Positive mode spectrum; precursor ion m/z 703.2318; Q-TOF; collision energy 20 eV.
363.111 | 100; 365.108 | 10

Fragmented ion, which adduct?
[2M+Na]+
Neutral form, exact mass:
340.1205
Deduce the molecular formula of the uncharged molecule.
C14H20N4O4S
